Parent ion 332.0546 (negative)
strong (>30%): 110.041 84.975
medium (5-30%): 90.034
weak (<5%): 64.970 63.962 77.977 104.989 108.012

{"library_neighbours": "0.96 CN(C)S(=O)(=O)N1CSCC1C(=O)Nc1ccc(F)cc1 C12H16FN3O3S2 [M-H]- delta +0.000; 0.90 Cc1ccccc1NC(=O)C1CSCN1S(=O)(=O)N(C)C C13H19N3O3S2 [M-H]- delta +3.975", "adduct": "[M-H]-", "formula": "C12H16FN3O3S2", "rdbe": "6", "name": "3-(dimethylsulfamoyl)-N-(3-fluorophenyl)-1,3-thiazolidine-4-carboxamide", "smiles": "CN(C)S(=O)(=O)N1CSCC1C(=O)Nc1cccc(F)c1", "instrument": "Bruker timsTOF Pro 2", "collision_energy": "60 eV", "ccs": "169.2"}
